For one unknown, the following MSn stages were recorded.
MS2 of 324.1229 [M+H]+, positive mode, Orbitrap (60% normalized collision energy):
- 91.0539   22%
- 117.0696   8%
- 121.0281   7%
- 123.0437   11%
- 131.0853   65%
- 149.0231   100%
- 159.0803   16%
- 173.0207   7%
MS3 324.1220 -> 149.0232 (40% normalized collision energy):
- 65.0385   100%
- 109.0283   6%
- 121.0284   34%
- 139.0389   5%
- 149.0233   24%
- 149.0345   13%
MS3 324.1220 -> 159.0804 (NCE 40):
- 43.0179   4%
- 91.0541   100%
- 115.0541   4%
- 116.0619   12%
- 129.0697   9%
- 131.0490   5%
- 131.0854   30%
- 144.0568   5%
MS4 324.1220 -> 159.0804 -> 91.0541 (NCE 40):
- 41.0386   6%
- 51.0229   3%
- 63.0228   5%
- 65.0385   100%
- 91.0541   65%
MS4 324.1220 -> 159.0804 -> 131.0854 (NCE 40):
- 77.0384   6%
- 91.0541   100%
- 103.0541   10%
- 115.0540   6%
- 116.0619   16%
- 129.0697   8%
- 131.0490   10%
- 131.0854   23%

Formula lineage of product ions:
C19H18NO4+ -(C11H13NO)-> C8H5O3+
C19H18NO4+ -(C8H7NO3)-> C11H11O+ -(C4H4O)-> C7H7+
C19H18NO4+ -(C8H7NO3)-> C11H11O+ -(CO)-> C10H11+
1. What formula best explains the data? C19H17NO4
2. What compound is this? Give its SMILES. CC(Cc1cc2ccccc2o1)NC(=O)c1ccc2c(c1)OCO2
